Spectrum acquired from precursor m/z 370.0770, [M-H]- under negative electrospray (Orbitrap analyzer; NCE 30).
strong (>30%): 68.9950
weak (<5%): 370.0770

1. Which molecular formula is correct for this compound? C17H11F6N3
2. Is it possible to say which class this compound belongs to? 1,3,5-triazines
3. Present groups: benzene ring, trifluoromethyl
4. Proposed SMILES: FC(F)(F)C1(C(F)(F)F)N=C(c2ccccc2)NC(c2ccccc2)=N1
